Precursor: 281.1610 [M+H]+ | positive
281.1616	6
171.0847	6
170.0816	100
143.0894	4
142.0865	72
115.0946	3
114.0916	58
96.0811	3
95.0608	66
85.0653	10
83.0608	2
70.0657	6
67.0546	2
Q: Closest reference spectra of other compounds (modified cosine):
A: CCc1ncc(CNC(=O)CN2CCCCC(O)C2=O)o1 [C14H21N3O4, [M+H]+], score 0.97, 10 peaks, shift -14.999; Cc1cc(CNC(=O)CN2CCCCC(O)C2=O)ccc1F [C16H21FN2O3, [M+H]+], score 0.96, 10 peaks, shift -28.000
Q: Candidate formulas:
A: C13H20N4O3 (+0.7 ppm), C11H22F2N4S (+1.4 ppm), C10H21FN4O4 (-3.4 ppm); 12 CHNOPSFCl formulas within 10 ppm
Q: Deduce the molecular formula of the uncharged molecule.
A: C13H20N4O3
Q: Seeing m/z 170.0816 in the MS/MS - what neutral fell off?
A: C5H9N3
Q: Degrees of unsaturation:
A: 6
Q: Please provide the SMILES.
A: Cn1nccc1CNC(=O)CN1CCCCC(O)C1=O
Q: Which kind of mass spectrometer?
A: Bruker timsTOF Pro 2
Q: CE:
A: 20/40/60 eV combined
Q: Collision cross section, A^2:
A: 165.6
